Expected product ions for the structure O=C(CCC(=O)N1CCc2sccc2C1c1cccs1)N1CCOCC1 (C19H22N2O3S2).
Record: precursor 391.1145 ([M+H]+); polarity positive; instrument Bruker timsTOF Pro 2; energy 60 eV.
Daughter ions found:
70.029 / 7 "C3H4NO+", 84.044 / 4 "C4H6NO+", 88.075 / 6 "C4H10NO+", 97.011 / 18 "C5H5S+"
114.055 / 23 "C5H8NO2+", 114.092 / 3 "C6H12NO+", 121.011 / 21 "C7H5S+", 138.038 / 6 "C7H8NS+"
142.087 / 39 "C7H12NO2+", 147.027 / 4, 170.082 / 38 "C8H12NO3+", 171.027 / 100
173.032 / 13, 174.031 / 3, 189.990 / 13 "C10H6S2+", 205.014 / 6 "C11H9S2+"
Collision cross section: 194.0
